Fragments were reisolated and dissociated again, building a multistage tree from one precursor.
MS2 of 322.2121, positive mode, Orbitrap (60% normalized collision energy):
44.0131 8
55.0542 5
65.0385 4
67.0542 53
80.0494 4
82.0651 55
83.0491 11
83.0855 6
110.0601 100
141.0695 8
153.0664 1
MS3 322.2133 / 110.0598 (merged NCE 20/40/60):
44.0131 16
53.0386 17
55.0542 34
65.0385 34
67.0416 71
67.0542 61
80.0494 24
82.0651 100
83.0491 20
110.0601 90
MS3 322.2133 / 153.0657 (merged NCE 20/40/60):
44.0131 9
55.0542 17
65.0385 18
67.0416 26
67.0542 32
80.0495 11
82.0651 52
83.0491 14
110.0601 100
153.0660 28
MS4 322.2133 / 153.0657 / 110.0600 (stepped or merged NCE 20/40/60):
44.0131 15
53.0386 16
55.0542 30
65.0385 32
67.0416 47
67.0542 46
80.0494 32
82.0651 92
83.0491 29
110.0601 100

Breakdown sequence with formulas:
C17H28N3O3+, minus C11H20N2O2 gives C6H8NO+
C17H28N3O3+, minus C10H19NO gives C7H9N2O2+, minus CHNO gives C6H8NO+
- Precursor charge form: [M+H]+
- Composition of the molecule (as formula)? C17H27N3O3
- Top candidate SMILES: O=C(NCC(c1ccco1)N1CCOCC1)NC1CCCCC1
